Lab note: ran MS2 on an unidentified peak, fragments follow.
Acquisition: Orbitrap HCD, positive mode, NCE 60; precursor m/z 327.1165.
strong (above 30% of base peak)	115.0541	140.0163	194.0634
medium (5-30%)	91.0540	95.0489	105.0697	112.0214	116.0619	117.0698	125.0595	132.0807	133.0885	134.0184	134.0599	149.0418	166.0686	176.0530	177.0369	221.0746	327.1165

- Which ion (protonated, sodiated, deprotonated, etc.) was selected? [M+H]+
- Monoisotopic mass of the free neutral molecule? 326.1089
- What's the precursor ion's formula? C18H19N2O2S+
- Fragment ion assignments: 221.0746 C11H13N2OS+; 125.0595 C7H9O2+; 95.0489 C6H7O+; 91.0540 C7H7+
- m/z 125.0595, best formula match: C7H9O2+
- Interpret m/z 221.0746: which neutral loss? C7H6O
- Best-fit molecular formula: C18H18N2O2S
- Number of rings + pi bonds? 11
- Detected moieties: methoxy; benzene ring; thiophene; pyrimidine
- Give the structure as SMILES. COc1cccc(Oc2ncnc3sc4c(c23)CCCCC4)c1
